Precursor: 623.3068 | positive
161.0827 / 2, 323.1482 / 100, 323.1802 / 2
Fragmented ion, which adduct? [2M+Na]+
Neutral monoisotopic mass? 300.1586
Molecular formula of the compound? C16H20N4O2
Note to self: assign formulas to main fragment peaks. 323.1482 C16H20N4NaO2+
Deduced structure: COc1ccc(C)cc1CC(=O)Nc1nnc2n1CCCC2
MS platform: Bruker timsTOF Pro 2
CE: 20/40/60 eV combined
CCS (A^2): 259.1
